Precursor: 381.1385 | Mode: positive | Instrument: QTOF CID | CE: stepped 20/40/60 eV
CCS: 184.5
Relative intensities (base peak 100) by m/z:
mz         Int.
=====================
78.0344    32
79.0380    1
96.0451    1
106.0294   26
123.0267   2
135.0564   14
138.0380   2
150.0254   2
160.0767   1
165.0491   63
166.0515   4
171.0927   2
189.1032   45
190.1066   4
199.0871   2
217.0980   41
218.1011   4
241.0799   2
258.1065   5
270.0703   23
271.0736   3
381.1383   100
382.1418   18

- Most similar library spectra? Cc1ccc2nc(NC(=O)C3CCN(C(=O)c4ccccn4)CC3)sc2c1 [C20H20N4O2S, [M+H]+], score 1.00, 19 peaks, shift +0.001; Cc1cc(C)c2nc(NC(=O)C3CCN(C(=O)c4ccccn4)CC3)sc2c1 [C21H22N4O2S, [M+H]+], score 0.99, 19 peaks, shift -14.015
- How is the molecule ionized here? [M+H]+
- Predicted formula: C20H20N4O2S
- Product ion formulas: 217.0980 C12H13N2O2+, 189.1032 C11H13N2O+, 165.0491 C8H9N2S+, 106.0294 C6H4NO+, 78.0344 C5H4N+
- Please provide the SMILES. Cc1cccc2sc(NC(=O)C3CCN(C(=O)c4ccccn4)CC3)nc12
- Identify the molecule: N-(4-methyl-1,3-benzothiazol-2-yl)-1-(pyridine-2-carbonyl)piperidine-4-carboxamide
